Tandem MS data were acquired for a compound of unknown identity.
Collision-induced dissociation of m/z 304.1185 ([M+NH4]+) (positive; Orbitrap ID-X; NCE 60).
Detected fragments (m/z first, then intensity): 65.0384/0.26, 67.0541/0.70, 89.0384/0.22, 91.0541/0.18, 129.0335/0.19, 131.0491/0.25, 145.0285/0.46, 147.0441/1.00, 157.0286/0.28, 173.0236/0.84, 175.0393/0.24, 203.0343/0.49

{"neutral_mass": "286.0841", "precursor_ion": "C16H18NO5+", "fragments": "203.0343 C11H7O4+, 173.0236 C10H5O3+, 67.0541 C5H7+", "formula": "C16H14O5", "rdbe": "10", "class": "Phenylpropanoids and polyketides > Coumarins and derivatives > Furanocoumarins", "np_class": "Shikimates and Phenylpropanoids / Coumarins / Furocoumarins", "groups": "benzene ring; furan; epoxide", "smiles": "c1(OCC2OC2(C)C)c2occc2cc2ccc(=O)oc12", "name": "Heraclenin"}
